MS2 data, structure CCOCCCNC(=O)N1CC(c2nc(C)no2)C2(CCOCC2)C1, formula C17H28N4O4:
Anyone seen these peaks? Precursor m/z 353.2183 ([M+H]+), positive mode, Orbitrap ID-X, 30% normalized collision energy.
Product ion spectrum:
102.0546 = 9.5 <C4H8NO2+>, 126.0909 = 11.2 <C7H12NO+>, 130.0859 = 2.3 <C6H12NO2+>, 193.0968 = 4.5 <C10H13N2O2+>, 224.1390 = 48.3 <C11H18N3O2+>, 250.1181 = 22.4 <C12H16N3O3+>, 251.1385 = 2.2 <C13H19N2O3+>, 307.1762 = 100.0 <C15H23N4O3+>, 353.2181 = 2.4 <C17H29N4O4+>
